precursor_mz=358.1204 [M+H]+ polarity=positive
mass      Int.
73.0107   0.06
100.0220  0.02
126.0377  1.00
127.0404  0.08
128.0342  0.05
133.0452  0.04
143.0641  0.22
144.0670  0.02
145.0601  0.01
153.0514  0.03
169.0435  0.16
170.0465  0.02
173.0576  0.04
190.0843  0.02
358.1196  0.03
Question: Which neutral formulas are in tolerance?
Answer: C12H22Cl2FN5O2 (-0.9 ppm), C10H18ClF2N7O3 (+1.0 ppm), C16H18F3N3OS (+2.4 ppm), C15H20ClF4NO2 (+3.5 ppm), C11H19N9OS2 (-6.4 ppm); 89 CHNOPSFCl formulas within 10 ppm
Question: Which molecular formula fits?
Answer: C16H18F3N3OS
Question: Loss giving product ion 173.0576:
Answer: C7H11N3OS
Question: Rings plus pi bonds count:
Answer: 8
Question: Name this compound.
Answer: 3-[1-(4-methyl-1,3-thiazol-2-yl)ethyl]-1-{[2-(2,2,2-trifluoroethyl)phenyl]methyl}urea
Question: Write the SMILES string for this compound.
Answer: Cc1csc(C(C)NC(=O)NCc2ccccc2CC(F)(F)F)n1
Question: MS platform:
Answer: Bruker timsTOF Pro 2
Question: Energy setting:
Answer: stepped 20/40/60 eV
Question: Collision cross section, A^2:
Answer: 175.1
